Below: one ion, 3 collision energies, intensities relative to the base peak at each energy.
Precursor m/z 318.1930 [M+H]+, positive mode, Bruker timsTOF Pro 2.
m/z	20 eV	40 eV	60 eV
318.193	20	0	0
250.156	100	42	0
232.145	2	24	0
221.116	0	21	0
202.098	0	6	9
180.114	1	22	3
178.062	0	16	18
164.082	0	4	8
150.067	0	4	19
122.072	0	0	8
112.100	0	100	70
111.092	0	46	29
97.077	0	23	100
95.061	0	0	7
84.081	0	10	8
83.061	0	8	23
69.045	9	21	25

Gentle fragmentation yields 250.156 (C13H20N3O2+) as the main ion, while stronger fragmentation makes 97.077 (C5H9N2+) the main ion.
Deduce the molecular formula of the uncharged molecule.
C16H23N5O2
Deduced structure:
CCN1CCN(C(=O)c2cc(C(C)C)on2)CC1c1ncc[nH]1
Common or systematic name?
1-ethyl-2-(1H-imidazol-2-yl)-4-[5-(propan-2-yl)-1,2-oxazole-3-carbonyl]piperazine
